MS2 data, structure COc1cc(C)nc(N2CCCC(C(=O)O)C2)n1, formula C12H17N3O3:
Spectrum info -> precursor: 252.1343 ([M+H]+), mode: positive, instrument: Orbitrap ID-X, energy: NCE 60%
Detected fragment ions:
- S, > 30 %: 178.098 [C9H12N3O+] 123.055 [C6H7N2O+] 141.066 152.082 [C7H10N3O+] 206.129 [C11H16N3O+]
- M, 5–30 %: 166.098 [C8H12N3O+] 95.060 [C5H7N2+] 84.044 [C4H6NO+] 67.054 [C5H7+] 164.082 [C8H10N3O+] 83.024 69.045 56.049 [C3H6N+] 123.092 109.040 [C5H5N2O+] 96.044 [C5H6NO+]
